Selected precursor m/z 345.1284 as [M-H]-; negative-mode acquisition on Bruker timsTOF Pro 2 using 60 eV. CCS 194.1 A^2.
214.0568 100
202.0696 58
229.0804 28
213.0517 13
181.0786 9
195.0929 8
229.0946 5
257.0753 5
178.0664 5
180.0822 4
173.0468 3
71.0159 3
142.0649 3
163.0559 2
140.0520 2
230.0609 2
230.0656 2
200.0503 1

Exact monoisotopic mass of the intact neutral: 346.1351
What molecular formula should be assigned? C18H22N2O3S
Which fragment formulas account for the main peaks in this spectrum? 257.0753 C14H13N2OS-, 229.0804 C13H13N2S-, 202.0696 C12H12NS-
Propose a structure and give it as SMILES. Cc1sc(NC(=O)C(C)(O)C(C)O)nc1-c1ccc2c(c1)CCC2
